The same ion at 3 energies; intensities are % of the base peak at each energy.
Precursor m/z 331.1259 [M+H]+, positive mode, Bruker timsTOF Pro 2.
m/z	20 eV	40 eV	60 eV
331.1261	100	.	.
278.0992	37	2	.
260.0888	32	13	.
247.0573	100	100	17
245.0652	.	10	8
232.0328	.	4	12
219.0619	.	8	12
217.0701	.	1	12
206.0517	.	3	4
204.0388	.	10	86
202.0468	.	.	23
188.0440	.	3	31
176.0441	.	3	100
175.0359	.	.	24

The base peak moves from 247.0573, C14H9F2O2+, at the lowest energy to 176.0441, C11H6F2+, at the highest.
Give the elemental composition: C18H16F2N2O2. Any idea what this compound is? N-(2-cyanoethyl)-2',3-difluoro-4'-methoxy-N-methyl-[1,1'-biphenyl]-4-carboxamide. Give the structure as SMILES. COc1ccc(-c2ccc(C(=O)N(C)CCC#N)c(F)c2)c(F)c1.
